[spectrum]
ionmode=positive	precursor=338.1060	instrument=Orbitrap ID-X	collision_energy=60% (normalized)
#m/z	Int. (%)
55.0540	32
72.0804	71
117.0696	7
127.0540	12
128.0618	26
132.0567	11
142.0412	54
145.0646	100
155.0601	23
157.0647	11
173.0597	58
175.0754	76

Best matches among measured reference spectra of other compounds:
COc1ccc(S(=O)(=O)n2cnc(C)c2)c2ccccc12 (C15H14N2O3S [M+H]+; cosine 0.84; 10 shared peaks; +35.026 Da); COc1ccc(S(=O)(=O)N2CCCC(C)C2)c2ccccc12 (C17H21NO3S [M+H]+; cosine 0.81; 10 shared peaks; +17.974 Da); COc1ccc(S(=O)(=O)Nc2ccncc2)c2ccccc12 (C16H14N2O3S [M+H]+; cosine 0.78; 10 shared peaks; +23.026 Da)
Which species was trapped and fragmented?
[M+H]+
What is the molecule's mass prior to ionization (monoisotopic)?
337.0984
Which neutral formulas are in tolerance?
C14H13F2N5O3 (+0.2 ppm), C16H19NO5S (+1.0 ppm), C19H16ClN3O (+1.6 ppm); 36 CHNOPSFCl formulas within 5 ppm
Deduce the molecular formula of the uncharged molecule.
C16H19NO5S
What's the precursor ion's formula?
C16H20NO5S+
Peak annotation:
145.0646 C10H9O+, 142.0412 C10H6O+, 128.0618 C10H8+, 72.0804 C4H10N+, 55.0540 C4H7+
Give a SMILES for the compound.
COc1ccc(S(=O)(=O)NC(C(=O)O)C(C)C)c2ccccc12
